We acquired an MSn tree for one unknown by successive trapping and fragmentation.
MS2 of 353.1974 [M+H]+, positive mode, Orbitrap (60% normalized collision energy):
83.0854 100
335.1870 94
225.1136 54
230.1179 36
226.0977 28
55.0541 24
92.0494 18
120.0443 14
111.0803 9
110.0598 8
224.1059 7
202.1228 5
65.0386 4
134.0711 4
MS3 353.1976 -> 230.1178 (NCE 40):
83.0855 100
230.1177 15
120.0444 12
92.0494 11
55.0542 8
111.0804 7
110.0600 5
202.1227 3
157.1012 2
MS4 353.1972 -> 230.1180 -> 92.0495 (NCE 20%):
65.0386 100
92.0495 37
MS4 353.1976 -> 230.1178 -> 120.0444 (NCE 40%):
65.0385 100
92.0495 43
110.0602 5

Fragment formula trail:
C20H25N4O2+ -(C6H9N3)-> C14H16NO2+ -(C8H10O2)-> C6H6N+
C20H25N4O2+ -(C6H9N3)-> C14H16NO2+ -(C7H10O)-> C7H6NO+
1. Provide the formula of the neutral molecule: C20H24N4O2
2. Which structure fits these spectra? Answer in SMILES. O=C(Nc1cc2n(n1)CCC2)c1cccc(NC(=O)C2CCCCC2)c1
